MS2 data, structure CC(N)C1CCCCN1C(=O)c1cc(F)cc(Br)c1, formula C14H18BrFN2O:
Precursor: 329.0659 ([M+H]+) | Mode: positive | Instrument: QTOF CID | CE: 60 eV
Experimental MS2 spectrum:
Abundant (30-100%) | 200.935 [C7H3BrFO+]	172.940 [C6H3BrF+]
Less abundant (5-30%) | 200.947	112.113 [C7H14N+]	95.085 [C7H11+]	94.022 [C6H3F+]	93.070 [C7H9+]	84.081 [C5H10N+]
Low abundance (0-5%) | 96.080 [C6H10N+]	70.065 [C4H8N+]
CCS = 172.0
